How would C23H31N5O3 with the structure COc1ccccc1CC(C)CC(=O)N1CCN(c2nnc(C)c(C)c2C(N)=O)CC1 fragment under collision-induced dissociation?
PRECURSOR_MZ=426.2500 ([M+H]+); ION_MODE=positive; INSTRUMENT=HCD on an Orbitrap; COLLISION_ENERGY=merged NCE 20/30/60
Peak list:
mz,intensity,formula
236.151,100,C11H18N5O+
121.065,25,C8H9O+
191.129,15,C10H15N4+
164.082,12,C8H10N3O+
191.107,11,C12H15O2+
426.251,9,C23H32N5O3+
219.124,8,C11H15N4O+
176.082,8,C9H10N3O+
148.087,7,C8H10N3+
91.054,6,C7H7+
158.073,5,C11H10O+
194.093,5,
56.049,4,C3H6N+
109.065,3,C7H9O+
193.109,3,C9H13N4O+
93.070,3,C7H9+
173.096,3,C12H13O+
